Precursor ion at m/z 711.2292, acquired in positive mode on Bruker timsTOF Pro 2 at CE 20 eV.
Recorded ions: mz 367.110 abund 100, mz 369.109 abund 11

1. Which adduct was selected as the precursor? [2M+Na]+
2. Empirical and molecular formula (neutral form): C18H20N2O3S
3. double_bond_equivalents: 10
